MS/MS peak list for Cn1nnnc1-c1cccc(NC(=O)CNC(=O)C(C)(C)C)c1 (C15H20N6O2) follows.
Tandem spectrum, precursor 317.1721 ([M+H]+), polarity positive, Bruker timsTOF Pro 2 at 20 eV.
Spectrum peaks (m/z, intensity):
85.0651: 5 = C5H9O+
114.0916: 18 = C6H12NO+
133.0762: 6 = C8H9N2+
142.0866: 38 = C7H12NO2+
176.0939: 100 = C8H10N5+
233.1153: 56 = C10H13N6O+
317.1717: 7 = C15H21N6O2+
